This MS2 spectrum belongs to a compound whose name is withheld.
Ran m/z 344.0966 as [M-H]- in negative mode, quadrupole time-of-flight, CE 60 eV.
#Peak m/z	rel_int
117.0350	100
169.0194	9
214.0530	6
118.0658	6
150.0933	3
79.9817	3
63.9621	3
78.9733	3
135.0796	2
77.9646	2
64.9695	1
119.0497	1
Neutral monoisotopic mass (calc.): 345.1035
What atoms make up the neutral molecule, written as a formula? C18H19NO4S
Anyone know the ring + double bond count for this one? 10
Substructures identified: methoxy; sulfonamide; benzene ring; furan
Please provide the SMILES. c1cc(CCOC)ccc1S(=O)(=O)NCc1cc2ccccc2o1
